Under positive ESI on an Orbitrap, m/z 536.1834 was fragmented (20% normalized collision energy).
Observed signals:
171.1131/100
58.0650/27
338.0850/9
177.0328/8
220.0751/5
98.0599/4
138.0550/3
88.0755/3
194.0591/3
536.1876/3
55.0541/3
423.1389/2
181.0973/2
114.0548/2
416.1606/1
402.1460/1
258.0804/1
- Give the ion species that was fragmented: [M+H]+
- Monoisotopic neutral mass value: 535.1764
- Identify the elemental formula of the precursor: C23H30F4N3O5S+
- For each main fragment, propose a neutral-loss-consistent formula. 171.1131 C8H15N2O2+; 98.0599 C5H8NO+; 58.0650 C3H8N+
- Which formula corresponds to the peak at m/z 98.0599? C5H8NO+
- The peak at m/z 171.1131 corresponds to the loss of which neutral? C15H15F4NO3S
- Which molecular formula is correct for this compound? C23H29F4N3O5S
- IHD? 9
- Present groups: amide, sulfone, ketone, secondary amine, benzene ring, trifluoromethyl, aryl fluoride
- Please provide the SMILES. CCC(NC(=O)C(CS(=O)(=O)CC1CC1)NC(c1ccc(F)cc1)C(F)(F)F)C(=O)C(=O)NC1CC1
